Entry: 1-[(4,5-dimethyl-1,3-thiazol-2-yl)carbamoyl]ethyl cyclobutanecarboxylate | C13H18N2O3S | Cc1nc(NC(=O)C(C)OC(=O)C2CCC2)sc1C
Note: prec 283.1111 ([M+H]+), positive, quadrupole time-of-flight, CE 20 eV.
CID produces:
83.0503 6
129.0489 14
155.0644 100
183.0597 8
193.0799 3
201.0697 91
211.0907 6
265.1013 22
283.1115 32
Collision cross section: 167.7
